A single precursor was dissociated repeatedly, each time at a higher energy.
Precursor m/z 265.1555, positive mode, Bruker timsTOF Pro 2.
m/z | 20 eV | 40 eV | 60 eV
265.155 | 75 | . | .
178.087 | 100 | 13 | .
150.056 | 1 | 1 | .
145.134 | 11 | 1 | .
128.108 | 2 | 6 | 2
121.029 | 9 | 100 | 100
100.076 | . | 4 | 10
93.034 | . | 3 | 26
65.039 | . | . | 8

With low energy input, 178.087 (C10H12NO2+) is the prominent product ion; with high energy input, 121.029 (C7H5O2+) is.
{"adduct": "[M+H]+", "fragments": "178.087 C10H12NO2+; 145.134 C7H17N2O+; 121.029 C7H5O2+; 100.076 C5H10NO+; 93.034 C6H5O+", "formula": "C14H20N2O3", "smiles": "C1CN(CCCNC(=O)c2ccccc2O)CCO1"}
